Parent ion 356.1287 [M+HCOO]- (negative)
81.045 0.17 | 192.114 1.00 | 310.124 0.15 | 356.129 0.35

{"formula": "C14H21N3O3S", "smiles": "C1CCCC1NC(=O)c1cnn(C2CCS(=O)(=O)C2)c1C", "instrument": "Bruker timsTOF Pro 2", "collision_energy": "stepped 20/40/60 eV", "ccs": "186.0"}
